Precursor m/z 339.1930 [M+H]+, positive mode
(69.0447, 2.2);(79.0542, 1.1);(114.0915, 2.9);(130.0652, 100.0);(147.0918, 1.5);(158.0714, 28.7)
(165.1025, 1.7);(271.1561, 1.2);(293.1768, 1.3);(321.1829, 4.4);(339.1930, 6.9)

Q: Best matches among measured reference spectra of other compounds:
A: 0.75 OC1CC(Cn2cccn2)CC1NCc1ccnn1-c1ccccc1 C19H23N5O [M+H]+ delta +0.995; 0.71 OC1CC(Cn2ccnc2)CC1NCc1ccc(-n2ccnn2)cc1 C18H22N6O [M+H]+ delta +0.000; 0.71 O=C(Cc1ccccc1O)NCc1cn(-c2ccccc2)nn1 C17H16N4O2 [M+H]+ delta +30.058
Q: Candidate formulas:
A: C20H25F3O (-0.1 ppm), C18H22N6O (+0.6 ppm), C14H27FN2O6 (+1.2 ppm), C13H22F4N6 (+4.5 ppm); 20 CHNOPSFCl formulas within 5 ppm
Q: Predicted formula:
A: C18H22N6O
Q: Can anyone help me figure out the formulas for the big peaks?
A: 321.1829 C18H21N6+; 158.0714 C9H8N3+; 130.0652 C9H8N+
Q: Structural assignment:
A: OC1CC(Cn2cccn2)CC1NCc1ccc(-n2ccnn2)cc1
Q: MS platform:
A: Orbitrap ID-X
Q: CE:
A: 20% (normalized)
